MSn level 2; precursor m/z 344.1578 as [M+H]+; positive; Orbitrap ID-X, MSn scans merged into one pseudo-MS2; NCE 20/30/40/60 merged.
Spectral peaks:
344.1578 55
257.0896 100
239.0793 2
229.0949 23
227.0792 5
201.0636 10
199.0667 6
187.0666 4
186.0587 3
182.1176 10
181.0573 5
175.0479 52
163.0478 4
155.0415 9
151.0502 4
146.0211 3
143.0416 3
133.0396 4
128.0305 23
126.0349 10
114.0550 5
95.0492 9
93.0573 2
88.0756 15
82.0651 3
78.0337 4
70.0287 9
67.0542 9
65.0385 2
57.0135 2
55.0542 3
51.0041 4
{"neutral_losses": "C4H9NO (morpholine) to 257.0896", "formula": "C16H20F3N3O2", "rdbe": "7", "groups": "amide, pyridine, piperidine, morpholine, trifluoromethyl", "smiles": "O=C(C1CCN(c2ncccc2C(F)(F)F)CC1)N1CCOCC1"}
